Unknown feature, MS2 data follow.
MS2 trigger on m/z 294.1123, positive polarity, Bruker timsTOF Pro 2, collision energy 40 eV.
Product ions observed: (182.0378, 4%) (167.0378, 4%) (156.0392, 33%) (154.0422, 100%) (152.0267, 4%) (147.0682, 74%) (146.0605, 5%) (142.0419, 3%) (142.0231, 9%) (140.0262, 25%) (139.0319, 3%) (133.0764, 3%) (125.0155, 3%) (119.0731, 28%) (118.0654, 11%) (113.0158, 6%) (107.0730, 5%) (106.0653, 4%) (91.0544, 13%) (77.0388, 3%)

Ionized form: [M+H]+. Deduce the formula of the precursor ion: C13H17ClN5O+. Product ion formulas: 154.0422 C8H9ClN+, 140.0262 C7H7ClN+, 119.0731 C8H9N+. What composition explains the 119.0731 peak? C8H9N+. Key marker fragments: 77.0388 = phenyl. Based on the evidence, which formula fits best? C13H16ClN5O. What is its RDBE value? 8. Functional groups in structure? amide; benzene ring; aryl chloride. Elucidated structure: Cc1ccc(NC(=O)Cn2nnnc2C(C)C)c(Cl)c1.
